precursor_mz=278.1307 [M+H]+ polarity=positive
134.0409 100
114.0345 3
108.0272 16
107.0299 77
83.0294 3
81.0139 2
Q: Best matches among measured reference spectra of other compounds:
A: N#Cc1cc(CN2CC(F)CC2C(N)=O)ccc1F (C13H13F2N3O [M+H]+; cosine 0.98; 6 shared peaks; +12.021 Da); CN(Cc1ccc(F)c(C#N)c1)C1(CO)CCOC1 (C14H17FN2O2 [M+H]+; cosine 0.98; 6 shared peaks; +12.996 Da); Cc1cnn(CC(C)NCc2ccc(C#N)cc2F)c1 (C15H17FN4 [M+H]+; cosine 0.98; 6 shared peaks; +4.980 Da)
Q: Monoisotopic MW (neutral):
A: 277.1227
Q: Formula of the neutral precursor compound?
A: C14H16FN3O2
Q: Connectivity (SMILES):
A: CC1OCCN(Cc2ccc(C#N)c(F)c2)C1C(N)=O
Q: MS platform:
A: Bruker timsTOF Pro 2
Q: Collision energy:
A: 60 eV
Q: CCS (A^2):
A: 165.4
